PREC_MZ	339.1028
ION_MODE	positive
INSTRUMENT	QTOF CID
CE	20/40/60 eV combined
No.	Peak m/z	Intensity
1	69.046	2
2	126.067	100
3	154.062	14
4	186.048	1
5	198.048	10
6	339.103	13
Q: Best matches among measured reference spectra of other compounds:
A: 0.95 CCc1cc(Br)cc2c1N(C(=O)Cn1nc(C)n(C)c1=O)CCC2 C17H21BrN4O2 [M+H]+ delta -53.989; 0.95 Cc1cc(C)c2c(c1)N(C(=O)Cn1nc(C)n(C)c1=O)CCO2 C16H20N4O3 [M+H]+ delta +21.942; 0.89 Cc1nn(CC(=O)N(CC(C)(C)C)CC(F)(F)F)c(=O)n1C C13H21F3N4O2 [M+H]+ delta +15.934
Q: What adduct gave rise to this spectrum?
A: [M+H]+
Q: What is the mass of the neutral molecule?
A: 338.0946
Q: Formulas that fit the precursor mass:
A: C15H16ClFN4O2 (+2.8 ppm), C8H10F4N10O (-5.9 ppm), C18H14F4O2 (+7.5 ppm); 93 CHNOPSFCl formulas within 10 ppm
Q: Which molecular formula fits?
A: C15H16ClFN4O2
Q: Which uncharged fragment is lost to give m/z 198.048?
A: C5H7N3O2
Q: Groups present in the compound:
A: amide, benzene ring, aryl fluoride, aryl chloride
Q: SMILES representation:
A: Cc1nn(CC(=O)N2CCCc3c(F)ccc(Cl)c32)c(=O)n1C
